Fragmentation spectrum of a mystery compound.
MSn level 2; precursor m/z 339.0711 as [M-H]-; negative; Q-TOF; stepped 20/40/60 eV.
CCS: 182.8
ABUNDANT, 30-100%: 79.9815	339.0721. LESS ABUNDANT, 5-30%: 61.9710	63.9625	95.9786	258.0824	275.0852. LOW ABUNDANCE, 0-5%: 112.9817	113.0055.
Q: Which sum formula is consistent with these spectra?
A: C12H16N6O2S2
Q: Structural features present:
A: sulfonamide; piperidine; thiazole; pyrimidine
Q: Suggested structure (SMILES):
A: C1CC(Nc2ncc(S(N)(=O)=O)s2)CCN1c1ncccn1
Q: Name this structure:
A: 2-{[1-(pyrimidin-2-yl)piperidin-4-yl]amino}-1,3-thiazole-5-sulfonamide
